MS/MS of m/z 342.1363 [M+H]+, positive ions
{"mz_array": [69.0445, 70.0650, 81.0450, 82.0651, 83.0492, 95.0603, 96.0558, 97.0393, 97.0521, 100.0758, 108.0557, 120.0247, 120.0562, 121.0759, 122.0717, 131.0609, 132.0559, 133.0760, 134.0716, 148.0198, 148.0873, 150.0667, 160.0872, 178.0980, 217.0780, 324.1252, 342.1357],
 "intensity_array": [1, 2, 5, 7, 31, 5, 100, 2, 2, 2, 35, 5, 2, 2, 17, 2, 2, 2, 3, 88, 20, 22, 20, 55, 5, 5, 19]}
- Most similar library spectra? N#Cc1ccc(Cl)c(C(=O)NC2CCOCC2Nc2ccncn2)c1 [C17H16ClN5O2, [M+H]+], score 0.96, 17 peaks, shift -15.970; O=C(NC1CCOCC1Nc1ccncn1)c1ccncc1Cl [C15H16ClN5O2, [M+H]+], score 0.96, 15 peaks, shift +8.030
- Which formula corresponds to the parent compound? C17H16FN5O2
- Anyone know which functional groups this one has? amide; nitrile; benzene ring; pyrimidine; aryl fluoride
- Translate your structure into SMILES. n1cnccc1NC1COCCC1NC(=O)c1ccc(F)c(C#N)c1
- MS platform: Bruker timsTOF Pro 2
- Energy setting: 40 eV
- CCS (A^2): 186.0
